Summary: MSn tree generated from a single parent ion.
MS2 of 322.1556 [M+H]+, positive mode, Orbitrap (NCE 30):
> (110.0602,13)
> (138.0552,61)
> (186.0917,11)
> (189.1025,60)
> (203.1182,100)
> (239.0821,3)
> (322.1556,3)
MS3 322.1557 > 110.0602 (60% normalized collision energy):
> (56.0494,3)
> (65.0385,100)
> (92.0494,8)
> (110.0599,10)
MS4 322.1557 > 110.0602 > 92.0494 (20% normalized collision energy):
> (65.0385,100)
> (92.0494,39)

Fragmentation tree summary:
C19H20N3O2+ -(C13H12N2O)-> C6H8NO+ -(H2O)-> C6H6N+
{"formula": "C19H19N3O2", "smiles": "Cc1ccc(C(=O)N2CCCCC2c2nc3ccccc3o2)nc1", "name": "2-[1-(5-methylpyridine-2-carbonyl)piperidin-2-yl]-1,3-benzoxazole"}
